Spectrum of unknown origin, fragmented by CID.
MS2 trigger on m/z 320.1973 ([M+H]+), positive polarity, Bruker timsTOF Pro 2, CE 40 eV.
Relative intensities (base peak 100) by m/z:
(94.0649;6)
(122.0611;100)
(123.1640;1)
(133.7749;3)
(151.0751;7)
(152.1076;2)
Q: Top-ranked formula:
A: C17H25N3O3
Q: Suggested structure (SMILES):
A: N1(C(=O)c2ccc(C)n2C)CCC(C2OCCC2C(N)=O)CC1
